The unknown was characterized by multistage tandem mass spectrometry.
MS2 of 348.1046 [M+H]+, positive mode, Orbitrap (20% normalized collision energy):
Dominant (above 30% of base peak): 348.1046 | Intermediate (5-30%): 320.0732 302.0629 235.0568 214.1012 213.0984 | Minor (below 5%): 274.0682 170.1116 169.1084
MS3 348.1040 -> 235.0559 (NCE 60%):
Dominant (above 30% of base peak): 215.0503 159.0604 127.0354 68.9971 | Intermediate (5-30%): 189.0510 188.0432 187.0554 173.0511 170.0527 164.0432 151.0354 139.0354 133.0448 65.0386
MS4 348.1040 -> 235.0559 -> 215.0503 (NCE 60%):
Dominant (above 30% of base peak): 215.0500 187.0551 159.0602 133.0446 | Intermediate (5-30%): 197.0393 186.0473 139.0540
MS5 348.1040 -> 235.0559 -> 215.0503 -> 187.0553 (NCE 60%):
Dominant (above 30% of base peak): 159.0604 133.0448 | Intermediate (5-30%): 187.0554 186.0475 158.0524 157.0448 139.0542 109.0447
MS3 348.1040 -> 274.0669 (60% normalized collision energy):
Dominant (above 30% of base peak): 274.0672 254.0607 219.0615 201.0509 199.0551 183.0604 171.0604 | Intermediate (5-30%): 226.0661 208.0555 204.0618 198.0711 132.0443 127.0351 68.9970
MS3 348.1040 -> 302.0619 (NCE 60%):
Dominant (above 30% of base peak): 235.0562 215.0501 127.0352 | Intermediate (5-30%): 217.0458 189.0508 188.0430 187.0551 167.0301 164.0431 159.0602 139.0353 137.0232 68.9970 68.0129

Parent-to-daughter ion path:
C18H16F2NO4+ -(C3H6O2)-> C15H10F2NO2+
C18H16F2NO4+ -(C2H6O)-> C16H10F2NO3+
Molecular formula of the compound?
C18H15F2NO4
What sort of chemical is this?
Neoflavonoids
SMILES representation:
c1cc(O)cc2c1C(c1ccc(F)cc1F)C(C(=O)OCC)=C(N)O2
